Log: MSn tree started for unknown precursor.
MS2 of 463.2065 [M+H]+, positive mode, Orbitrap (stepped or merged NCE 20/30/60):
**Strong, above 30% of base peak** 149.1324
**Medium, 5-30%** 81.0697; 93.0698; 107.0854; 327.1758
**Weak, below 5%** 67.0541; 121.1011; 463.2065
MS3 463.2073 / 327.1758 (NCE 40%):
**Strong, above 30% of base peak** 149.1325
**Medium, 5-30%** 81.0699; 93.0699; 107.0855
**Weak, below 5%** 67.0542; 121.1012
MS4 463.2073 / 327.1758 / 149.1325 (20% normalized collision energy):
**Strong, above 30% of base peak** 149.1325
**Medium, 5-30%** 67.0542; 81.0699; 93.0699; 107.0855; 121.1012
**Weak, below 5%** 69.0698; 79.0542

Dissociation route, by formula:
C24H32FN2O4S+, minus C3H8N2O2S gives C21H24FO2+, minus C10H7FO2 gives C11H17+
Question: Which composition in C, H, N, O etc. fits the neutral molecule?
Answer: C24H31FN2O4S
Question: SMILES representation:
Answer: O=C(NS(=O)(=O)N1CCC1)c1cc(C2CC2)c(OCC23CC4CC(CC(C4)C2)C3)cc1F
